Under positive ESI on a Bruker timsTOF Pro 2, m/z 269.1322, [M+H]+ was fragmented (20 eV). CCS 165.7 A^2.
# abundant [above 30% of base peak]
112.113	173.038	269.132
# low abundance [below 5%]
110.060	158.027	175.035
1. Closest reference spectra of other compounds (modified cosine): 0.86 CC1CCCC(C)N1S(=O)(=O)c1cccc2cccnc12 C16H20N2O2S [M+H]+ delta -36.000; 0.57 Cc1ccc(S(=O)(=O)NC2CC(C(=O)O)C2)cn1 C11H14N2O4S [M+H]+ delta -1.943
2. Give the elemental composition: C13H20N2O2S
3. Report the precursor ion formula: C13H21N2O2S+
4. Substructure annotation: sulfonamide; pyridine
5. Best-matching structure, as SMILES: CCC1CCCC1NS(=O)(=O)c1ccc(C)nc1
